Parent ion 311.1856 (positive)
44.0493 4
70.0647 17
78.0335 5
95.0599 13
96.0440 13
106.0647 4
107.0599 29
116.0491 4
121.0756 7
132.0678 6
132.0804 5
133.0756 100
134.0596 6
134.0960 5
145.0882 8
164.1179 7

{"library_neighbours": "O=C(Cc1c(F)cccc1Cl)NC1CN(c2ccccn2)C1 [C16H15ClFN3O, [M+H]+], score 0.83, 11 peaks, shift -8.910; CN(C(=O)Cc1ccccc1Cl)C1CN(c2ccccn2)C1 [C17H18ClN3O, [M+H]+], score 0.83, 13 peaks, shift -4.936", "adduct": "[M+H]+", "formula": "C18H22N4O", "precursor_ion": "C18H23N4O+", "name": "1-(3,4-dimethylphenyl)-3-methyl-3-[1-(pyridin-2-yl)azetidin-3-yl]urea", "smiles": "Cc1ccc(NC(=O)N(C)C2CN(c3ccccn3)C2)cc1C", "instrument": "Orbitrap ID-X", "collision_energy": "60% (normalized)"}
